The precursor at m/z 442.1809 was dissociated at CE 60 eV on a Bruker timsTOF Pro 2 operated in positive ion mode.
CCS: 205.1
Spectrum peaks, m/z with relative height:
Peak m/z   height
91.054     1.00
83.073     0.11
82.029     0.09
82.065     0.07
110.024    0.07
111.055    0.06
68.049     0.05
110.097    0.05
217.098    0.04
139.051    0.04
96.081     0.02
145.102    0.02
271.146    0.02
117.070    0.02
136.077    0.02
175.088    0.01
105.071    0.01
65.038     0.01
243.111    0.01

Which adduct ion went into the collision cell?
[M+H]+
Determine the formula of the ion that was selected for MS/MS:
C23H28N3O4S+
Label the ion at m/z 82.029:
C4H4NO+
Determine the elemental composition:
C23H27N3O4S
Total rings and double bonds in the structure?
12
Which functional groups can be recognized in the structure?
imide; tertiary amine; sulfonamide; benzene ring; piperidine
What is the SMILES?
Cc1cccc(S(=O)(=O)NC2CCN(C3CC(=O)N(Cc4ccccc4)C3=O)CC2)c1
